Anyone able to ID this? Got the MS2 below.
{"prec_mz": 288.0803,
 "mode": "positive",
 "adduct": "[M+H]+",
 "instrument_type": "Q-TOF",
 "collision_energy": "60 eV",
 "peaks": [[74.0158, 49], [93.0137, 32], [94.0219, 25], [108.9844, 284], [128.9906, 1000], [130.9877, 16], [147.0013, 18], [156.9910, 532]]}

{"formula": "C13H15ClFNO3", "smiles": "CC(C)N(CCC(=O)O)C(=O)c1ccc(Cl)c(F)c1"}
